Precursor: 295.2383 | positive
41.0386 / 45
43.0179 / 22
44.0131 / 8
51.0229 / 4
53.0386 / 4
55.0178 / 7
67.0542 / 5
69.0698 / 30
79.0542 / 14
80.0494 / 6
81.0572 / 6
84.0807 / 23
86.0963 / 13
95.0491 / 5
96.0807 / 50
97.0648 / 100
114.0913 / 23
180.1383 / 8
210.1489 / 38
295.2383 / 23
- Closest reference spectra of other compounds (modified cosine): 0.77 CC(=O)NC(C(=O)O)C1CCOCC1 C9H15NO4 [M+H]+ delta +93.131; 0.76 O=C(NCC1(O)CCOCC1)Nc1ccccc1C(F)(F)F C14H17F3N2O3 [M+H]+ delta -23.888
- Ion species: [M+H]+
- What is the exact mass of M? 294.2307
- What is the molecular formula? C17H30N2O2
- Which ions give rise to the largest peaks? 210.1489 C12H20NO2+, 114.0913 C6H12NO+, 97.0648 C6H9O+, 96.0807 C6H10N+, 84.0807 C5H10N+, 69.0698 C5H9+, 43.0179 C2H3O+, 41.0386 C3H5+
- Rings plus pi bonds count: 4
- Compound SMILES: CC1(C)CC1C(=O)NCC1(N2CCCCC2)CCOCC1
- Which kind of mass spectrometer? Orbitrap ID-X, MSn scans merged into one pseudo-MS2
- Energy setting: stepped or merged NCE 20/30/40/60
